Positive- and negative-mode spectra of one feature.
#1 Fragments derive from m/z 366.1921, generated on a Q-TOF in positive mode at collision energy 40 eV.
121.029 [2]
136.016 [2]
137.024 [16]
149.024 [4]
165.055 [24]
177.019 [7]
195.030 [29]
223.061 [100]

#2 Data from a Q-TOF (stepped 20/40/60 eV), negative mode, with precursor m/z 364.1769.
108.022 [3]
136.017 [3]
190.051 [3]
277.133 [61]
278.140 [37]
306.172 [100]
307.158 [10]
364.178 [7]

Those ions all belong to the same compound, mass 365.1848 from 366.1921 as [M+H]+; 365.1842 from 364.1769 as [M-H]-.
What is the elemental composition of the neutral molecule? C19H27NO6. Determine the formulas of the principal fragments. from the [M+H]+ precursor, 223.061 C11H11O5+, 195.030 C9H7O5+, 177.019 C9H5O4+, 165.055 C9H9O3+, 137.024 C7H5O3+. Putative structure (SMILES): CCOc1cc(C(=O)N2CCOCC2CC(C)C)ccc1OCC(=O)O.
